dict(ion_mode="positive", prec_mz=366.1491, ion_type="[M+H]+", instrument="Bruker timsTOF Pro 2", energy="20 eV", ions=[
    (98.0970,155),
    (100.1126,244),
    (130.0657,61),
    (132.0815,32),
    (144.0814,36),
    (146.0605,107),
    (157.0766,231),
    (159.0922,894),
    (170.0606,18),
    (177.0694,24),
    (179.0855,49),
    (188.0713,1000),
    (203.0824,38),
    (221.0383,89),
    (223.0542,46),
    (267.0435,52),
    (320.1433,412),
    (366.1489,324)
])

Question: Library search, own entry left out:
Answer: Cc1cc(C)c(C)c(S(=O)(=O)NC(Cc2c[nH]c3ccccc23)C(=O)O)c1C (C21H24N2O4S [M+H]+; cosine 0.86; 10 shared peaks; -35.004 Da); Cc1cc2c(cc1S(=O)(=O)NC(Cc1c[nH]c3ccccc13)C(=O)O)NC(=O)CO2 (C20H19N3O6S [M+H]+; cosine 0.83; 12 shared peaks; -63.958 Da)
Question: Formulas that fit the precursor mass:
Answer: C17H23N3O4S (+2.5 ppm), C13H23N3O9 (-4.4 ppm), C17H23F4NOS (-5.0 ppm), C17H24ClN5S (-6.2 ppm), C12H21F2N7O2S (-7.5 ppm); 81 CHNOPSFCl formulas within 10 ppm
Question: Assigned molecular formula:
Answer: C17H23N3O4S
Question: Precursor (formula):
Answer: C17H24N3O4S+
Question: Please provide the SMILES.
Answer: CC1CCN(S(=O)(=O)NC(Cc2c[nH]c3ccccc23)C(=O)O)CC1
